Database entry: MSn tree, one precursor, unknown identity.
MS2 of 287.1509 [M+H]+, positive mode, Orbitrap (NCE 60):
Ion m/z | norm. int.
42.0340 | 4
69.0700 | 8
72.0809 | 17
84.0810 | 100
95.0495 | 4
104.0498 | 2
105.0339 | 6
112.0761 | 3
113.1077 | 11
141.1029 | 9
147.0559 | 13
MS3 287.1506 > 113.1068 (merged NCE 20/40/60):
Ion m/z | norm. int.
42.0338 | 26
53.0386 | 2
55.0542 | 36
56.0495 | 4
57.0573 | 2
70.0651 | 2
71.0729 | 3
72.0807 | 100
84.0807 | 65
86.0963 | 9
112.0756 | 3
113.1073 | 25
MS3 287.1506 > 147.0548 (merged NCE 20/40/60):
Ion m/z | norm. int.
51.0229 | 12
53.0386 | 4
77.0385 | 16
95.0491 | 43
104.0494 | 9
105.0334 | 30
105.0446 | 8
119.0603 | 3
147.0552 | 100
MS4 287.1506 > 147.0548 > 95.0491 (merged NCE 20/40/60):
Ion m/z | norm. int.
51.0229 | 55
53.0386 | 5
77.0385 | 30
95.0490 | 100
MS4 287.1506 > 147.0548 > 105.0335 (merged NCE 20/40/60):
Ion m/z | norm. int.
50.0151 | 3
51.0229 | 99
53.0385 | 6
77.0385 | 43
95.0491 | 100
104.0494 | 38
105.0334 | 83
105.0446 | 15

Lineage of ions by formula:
C15H19N4O2+ -(C9H6N2O2)-> C6H13N2+
C15H19N4O2+ -(C7H12N2O)-> C8H7N2O+ -(C2N2)-> C6H7O+
C15H19N4O2+ -(C7H12N2O)-> C8H7N2O+ -(CH2N2)-> C7H5O+
FORMULA: C15H18N4O2
SMILES: CC1(C)CNC(=O)C1NCc1nnc(-c2ccccc2)o1
NAME: 4,4-dimethyl-3-{[(5-phenyl-1,3,4-oxadiazol-2-yl)methyl]amino}pyrrolidin-2-one
